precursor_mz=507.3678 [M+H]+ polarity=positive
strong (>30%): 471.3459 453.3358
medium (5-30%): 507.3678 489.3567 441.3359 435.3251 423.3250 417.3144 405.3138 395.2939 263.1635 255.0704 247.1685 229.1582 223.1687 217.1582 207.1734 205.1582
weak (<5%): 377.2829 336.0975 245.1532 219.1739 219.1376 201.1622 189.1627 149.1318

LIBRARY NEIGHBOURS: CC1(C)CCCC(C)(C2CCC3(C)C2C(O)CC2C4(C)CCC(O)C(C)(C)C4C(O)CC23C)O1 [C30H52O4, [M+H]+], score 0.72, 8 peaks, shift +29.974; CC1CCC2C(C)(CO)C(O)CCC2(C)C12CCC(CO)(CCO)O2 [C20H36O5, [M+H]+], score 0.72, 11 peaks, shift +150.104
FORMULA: C30H50O6
CLASS: Lipids and lipid-like molecules > Prenol lipids
GROUPS: alcohol
SMILES: CC1(C)CC2C3=CCC4C5(C)CCC(O)C(C)(CO)C5CCC4(C)C3(C)CC(O)C2(CO)C(O)C1O
INSTRUMENT: Orbitrap ID-X
COLLISION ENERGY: NCE 15%
